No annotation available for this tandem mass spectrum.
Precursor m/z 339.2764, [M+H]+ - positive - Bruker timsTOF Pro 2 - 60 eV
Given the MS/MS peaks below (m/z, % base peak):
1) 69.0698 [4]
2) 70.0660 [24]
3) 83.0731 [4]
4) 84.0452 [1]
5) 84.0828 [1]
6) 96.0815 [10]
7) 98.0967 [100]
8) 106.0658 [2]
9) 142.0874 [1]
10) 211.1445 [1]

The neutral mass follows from [M+H]+ as 339.2764 - 1.0073 = 338.2691 Da.
A 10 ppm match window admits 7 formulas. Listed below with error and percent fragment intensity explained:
C18H34N4O2 +2.8 ppm, 100%
C11H31FN10O +7.4 ppm, 92%
C23H34N2 -9.1 ppm, 98%
Fragments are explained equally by C18H34N4O2 and C23H34N2; identified formula C18H34N4O2 (+2.8 ppm, RDBE 4).
Assigned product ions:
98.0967 C6H12N+, loss of C12H23N3O2
96.0815 C6H10N+, loss of C12H25N3O2
83.0731 C5H9N+, loss of C13H26N3O2
70.0660 C4H8N+, loss of C14H27N3O2
69.0698 C5H9+, loss of C13H26N4O2
Substructures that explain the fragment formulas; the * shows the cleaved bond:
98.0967 *C1CCN(C)CC1
96.0815 *C1CCN(C)CC1
Conclusion: 2-methyl-N-{1'-methyl-[1,4'-bipiperidin]-4-yl}-1,4-oxazepane-4-carboxamide, C18H34N4O2, CC1CN(C(=O)NC2CCN(C3CCN(C)CC3)CC2)CCCO1.
